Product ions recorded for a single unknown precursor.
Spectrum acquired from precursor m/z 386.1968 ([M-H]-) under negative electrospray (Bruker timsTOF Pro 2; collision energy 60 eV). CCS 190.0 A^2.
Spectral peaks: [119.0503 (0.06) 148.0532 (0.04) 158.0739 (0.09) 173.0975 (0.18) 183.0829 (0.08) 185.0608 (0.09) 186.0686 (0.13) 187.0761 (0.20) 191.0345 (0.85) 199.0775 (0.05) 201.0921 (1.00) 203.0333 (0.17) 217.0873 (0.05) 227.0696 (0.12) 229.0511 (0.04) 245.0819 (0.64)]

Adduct [M-H]- -> M = 386.1968 + 1.0073 = 387.2041 Da
At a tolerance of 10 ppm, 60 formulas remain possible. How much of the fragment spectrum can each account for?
C20H31F2NO2S -0.7 ppm, 92%
C22H29NO5 -1.3 ppm, 100%
C23H25N5O -4.7 ppm, 92%
C20H28F3NO3 +5.0 ppm, 96%
C16H27F2N7S +6.2 ppm, 99%
C22H29NO5 accounts for the largest share of fragment intensity and is selected (-1.3 ppm, RDBE 9).
The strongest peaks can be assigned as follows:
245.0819 C14H13O4-, loss of C8H15NO
227.0696 C14H11O3-, loss of C8H17NO2
201.0921 C13H13O2-, loss of C9H15NO3
191.0345 C10H7O4-, loss of C12H21NO
187.0761 C12H11O2-, loss of C10H17NO3
186.0686 C12H10O2-, loss of C10H18NO3
185.0608 C12H9O2-, loss of C10H19NO3
173.0975 C12H13O-, loss of C10H15NO4
158.0739 C11H10O-, loss of C11H18NO4
Suggested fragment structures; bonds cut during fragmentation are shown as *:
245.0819 *C(C)=CCc1c(O)c2c(c(C)c1OC)COC2=O
191.0345 *c1c(O)c2c(c(C)c1OC)COC2=O
Hence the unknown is COc1c(C)c2c(c(O)c1CC=C(C)CCC(=O)N1CCCCC1)C(=O)OC2, corresponding to C22H29NO5.
